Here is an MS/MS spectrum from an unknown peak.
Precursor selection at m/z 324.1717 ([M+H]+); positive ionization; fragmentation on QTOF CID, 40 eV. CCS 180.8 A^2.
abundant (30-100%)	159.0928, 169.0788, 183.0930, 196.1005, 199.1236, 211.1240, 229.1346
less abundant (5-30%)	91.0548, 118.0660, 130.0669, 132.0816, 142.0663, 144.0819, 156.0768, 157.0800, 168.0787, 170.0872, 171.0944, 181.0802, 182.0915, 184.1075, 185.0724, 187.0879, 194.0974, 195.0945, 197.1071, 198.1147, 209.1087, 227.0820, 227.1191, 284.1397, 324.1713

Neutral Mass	323.1634
Fragments	229.1346 C14H17N2O+, 199.1236 C13H15N2+, 183.0930 C12H11N2+, 169.0788 C11H9N2+, 159.0928 C10H11N2+
Formula	C19H21N3O2
Groups	amide, benzene ring, pyrazole, alkyne
Smiles	c1(-n2nccc2C2OCCC2C(=O)NCC#CC)ccccc1C
